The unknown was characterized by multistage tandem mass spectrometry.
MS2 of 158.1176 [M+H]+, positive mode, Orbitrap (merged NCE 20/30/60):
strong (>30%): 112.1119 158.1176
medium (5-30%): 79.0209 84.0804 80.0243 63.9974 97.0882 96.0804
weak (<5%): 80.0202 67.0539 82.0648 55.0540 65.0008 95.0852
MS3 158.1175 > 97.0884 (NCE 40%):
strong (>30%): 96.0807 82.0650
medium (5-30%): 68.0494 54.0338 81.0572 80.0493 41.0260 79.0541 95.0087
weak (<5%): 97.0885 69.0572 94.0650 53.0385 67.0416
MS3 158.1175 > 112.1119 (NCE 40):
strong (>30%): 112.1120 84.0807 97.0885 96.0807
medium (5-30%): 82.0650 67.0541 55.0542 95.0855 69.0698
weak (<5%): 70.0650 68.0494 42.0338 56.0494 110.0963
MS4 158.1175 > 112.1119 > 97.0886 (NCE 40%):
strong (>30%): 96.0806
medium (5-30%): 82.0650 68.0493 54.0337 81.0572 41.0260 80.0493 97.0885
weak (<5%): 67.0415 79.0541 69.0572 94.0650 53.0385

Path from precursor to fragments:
C8H16NO2+ -(C2H5O2)-> C6H11N+
C8H16NO2+ -(CH2O2)-> C7H14N+ -(CH3)-> C6H11N+
1. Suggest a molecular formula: C8H15NO2
2. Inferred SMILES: CC1(C)CCCNC1C(=O)O
3. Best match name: 3,3-dimethylpiperidine-2-carboxylic Acid
